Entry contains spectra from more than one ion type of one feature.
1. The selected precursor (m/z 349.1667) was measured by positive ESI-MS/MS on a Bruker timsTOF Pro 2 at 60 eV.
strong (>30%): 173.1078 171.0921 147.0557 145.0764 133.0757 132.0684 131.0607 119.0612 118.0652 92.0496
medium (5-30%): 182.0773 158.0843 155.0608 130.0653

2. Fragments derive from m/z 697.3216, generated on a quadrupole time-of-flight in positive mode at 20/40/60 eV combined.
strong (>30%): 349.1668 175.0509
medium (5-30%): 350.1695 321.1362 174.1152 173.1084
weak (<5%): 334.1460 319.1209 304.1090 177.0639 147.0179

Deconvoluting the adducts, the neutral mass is 348.1594 from 349.1667 as [M+H]+, 348.1572 from 697.3216 as [2M+H]+.
Formula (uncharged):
C20H20N4O2
Identify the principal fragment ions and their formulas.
from the [2M+H]+ precursor, 349.1668 C20H21N4O2+, 321.1362 C18H17N4O2+, 175.0509 C9H7N2O2+, 174.1152 C11H14N2+, 173.1084 C11H13N2+
Compound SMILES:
c1ccc2c(c1)N(C(=O)c1cnc3onc(CC)c3c1)CCN2C1CC1
What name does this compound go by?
1-cyclopropyl-4-{3-ethyl-[1,2]oxazolo[5,4-b]pyridine-5-carbonyl}-1,2,3,4-tetrahydroquinoxaline
